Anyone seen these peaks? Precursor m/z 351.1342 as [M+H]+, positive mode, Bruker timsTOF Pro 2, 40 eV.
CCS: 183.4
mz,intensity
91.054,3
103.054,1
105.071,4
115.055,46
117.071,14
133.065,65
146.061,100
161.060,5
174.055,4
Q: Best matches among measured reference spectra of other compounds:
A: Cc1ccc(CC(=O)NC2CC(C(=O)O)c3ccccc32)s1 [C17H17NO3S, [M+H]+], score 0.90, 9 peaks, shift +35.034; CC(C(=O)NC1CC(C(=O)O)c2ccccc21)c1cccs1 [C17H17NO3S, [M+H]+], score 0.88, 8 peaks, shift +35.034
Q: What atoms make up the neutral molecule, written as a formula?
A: C20H18N2O4
Q: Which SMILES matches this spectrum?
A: O=C(CN1Cc2ccccc2C1=O)NC1CC(C(=O)O)c2ccccc21
